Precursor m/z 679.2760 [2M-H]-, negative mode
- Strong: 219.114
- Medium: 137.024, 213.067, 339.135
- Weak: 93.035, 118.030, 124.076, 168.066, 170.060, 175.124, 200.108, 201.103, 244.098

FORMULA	C19H20N2O4
FRAGMENTS	339.135 C19H19N2O4-; 213.067 C12H9N2O2-; 137.024 C7H5O3-
GROUPS	carboxylic acid, amide, benzene ring, pyridine
SMILES	O=C(NC1CCC(C(=O)O)CC1)c1ccccc1Oc1cccnc1
INSTRUMENT	Bruker timsTOF Pro 2
COLLISION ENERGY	60 eV
CCS	254.4
